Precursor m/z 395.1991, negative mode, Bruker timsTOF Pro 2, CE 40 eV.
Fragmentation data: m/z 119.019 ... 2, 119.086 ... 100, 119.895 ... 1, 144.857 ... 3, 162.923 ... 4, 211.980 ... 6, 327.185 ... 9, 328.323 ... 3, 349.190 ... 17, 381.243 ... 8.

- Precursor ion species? [M+HCOO]-
- MolecularFormula: C22H26N2O2
- Propose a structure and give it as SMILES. CCC(C(=O)NC1CCN(C(=O)c2ccccc2)CC1)c1ccccc1
- Substance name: N-(1-benzoylpiperidin-4-yl)-2-phenylbutanamide
